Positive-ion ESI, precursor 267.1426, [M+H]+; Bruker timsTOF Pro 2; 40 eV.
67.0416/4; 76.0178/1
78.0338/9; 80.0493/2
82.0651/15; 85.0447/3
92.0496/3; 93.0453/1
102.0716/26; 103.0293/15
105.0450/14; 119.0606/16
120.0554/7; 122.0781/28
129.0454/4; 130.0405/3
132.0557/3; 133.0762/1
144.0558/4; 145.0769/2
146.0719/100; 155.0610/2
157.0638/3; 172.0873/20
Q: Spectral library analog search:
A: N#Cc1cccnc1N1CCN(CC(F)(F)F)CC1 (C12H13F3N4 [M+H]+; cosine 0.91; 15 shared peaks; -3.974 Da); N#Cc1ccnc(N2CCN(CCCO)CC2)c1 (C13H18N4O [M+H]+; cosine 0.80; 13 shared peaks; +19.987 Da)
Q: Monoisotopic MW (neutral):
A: 266.1343
Q: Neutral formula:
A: C13H16F2N4
Q: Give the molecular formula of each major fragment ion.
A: 172.0873 C10H10N3+; 146.0719 C8H8N3+; 122.0781 C5H10F2N+; 119.0606 C7H7N2+; 102.0716 C5H9FN+
Q: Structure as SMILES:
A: CC(F)(F)CN1CCN(c2ncccc2C#N)CC1
